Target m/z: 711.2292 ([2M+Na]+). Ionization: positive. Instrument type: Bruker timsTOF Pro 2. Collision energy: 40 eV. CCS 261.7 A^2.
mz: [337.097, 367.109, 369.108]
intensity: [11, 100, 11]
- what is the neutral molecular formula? C18H20N2O3S
- What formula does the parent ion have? C36H40N4NaO6S2+
